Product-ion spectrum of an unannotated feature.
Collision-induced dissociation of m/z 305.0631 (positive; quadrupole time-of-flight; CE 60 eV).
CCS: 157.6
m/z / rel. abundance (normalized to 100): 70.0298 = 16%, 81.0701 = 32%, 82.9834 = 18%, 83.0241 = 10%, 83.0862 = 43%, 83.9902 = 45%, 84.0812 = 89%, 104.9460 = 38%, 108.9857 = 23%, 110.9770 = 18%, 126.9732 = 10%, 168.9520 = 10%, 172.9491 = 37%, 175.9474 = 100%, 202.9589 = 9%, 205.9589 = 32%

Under [M+H]+, neutral M equals 305.0631 - 1.0073 = 304.0558 Da.
Got 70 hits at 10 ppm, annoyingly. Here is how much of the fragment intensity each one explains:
C10H14FN4O2PS -0.3 ppm, 93%
C11H14ClFN4OS -0.9 ppm, 93%
C9H16ClF2N2O3P +1.0 ppm, 95%
C11H16N2O4S2 +2.2 ppm, 100%
m/z 82.9834 cannot arise from C9H16ClF2N2O3P, but from C11H16N2O4S2 it is readily C3HNS+.
Result: C11H16N2O4S2 explains the most MS/MS signal at +2.2 ppm, RDBE 5.
The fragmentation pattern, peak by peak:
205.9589 C5H4NO4S2+, loss of C6H13N
175.9474 C4H2NO3S2+, loss of C7H15NO
172.9491 C4HN2O2S2+, loss of C7H16O2
84.0812 C5H10N+, loss of C6H7NO4S2
83.9902 C3H2NS+, loss of C8H15NO4S
83.0862 C6H11+, loss of C5H6N2O4S2
81.0701 C6H9+, loss of C5H8N2O4S2
Substructures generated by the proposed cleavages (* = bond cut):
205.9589 *S(=O)(=O)c1csnc1C(=O)OC
175.9474 *C(=O)c1nscc1S(*)(=O)=O
83.9902 *c1csnc1*
83.0862 *CCCC(*)(C)C
Annotation: S(=O)(=O)(c1csnc1C(=O)OC)N1CCCC1(C)C, C11H16N2O4S2
